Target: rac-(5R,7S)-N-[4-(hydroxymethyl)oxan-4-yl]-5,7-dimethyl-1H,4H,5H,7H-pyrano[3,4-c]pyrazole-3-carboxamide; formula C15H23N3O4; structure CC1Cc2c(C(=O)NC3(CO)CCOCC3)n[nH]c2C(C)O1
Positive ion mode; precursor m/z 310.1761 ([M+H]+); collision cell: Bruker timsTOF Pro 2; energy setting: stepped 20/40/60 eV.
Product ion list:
310.1768, 8.2 <C15H24N3O4+>
292.1662, 2.4 <C15H22N3O3+>
197.1076, 5.2
196.1087, 45.8 <C9H14N3O2+>
179.0826, 100.0 <C9H11N2O2+>
135.0560, 32.9 <C7H7N2O+>
97.0658, 2.3 <C6H9O+>
